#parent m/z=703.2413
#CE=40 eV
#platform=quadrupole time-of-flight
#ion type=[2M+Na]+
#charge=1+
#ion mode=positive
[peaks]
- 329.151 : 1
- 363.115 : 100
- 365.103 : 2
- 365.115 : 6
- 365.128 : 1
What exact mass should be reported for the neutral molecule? 340.1257. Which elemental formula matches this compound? C16H21FN2O3S.
